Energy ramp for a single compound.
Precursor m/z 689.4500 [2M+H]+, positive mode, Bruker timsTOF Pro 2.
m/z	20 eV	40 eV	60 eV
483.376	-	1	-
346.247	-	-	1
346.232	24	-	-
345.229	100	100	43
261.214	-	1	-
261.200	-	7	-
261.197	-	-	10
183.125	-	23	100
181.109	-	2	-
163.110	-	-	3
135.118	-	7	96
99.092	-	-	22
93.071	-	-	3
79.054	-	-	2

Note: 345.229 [C19H29N4O2+] is the top peak at low CE, replaced by 183.125 [C8H15N4O+] once the energy is high.
State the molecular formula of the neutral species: C19H28N4O2
In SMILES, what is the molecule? Cc1nc(CN2CCN(C(=O)C3C4CC5CC(C4)CC3C5)CC2)no1
